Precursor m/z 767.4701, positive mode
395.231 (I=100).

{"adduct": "[2M+Na]+", "formula": "C22H32N2O3", "instrument": "Bruker timsTOF Pro 2", "collision_energy": "60 eV", "ccs": "290.9"}
